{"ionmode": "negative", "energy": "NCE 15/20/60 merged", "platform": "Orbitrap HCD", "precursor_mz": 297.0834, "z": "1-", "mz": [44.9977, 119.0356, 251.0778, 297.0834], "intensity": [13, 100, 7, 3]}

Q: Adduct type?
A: [M+HCOO]-
Q: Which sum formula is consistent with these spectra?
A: C10H12N4O4
Q: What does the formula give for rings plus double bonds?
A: 7
Q: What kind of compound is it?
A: Purine nucleosides
Q: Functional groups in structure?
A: alcohol, imidazole, pyrimidine
Q: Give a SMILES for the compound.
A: O1C(CO)C(O)C(O)C1n1cnc2cncnc21
Q: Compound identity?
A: Nebularine
Q: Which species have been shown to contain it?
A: Phellinus igniarius, Streptomyces yokosukanensis, Streptomyces sparsogenes
